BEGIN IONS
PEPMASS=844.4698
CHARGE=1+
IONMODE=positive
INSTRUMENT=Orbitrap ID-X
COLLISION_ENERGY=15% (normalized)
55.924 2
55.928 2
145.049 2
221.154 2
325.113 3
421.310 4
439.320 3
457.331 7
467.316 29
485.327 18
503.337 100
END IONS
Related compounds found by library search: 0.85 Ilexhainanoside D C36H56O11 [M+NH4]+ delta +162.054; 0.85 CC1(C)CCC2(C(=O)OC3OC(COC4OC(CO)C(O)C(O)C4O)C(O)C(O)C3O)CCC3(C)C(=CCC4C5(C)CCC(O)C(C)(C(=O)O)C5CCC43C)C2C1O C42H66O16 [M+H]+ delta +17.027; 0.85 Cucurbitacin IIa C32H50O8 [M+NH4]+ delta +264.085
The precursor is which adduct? [M+NH4]+
MolecularFormula: C42H66O16
Major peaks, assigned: 503.337 C30H47O6+, 485.327 C30H45O5+, 467.316 C30H43O4+, 457.331 C29H45O4+, 421.310 C29H41O2+
What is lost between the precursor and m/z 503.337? C12H23NO10
Assign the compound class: Prenol lipids / Terpene glycosides
Structure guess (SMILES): CC1CCC2(C(=O)OC3OC(COC4OC(CO)C(O)C(O)C4O)C(O)C(O)C3O)CCC3(C)C(=CCC4C5(C)CCC(O)C(C)(C(=O)O)C5CCC43C)C2C1(C)O
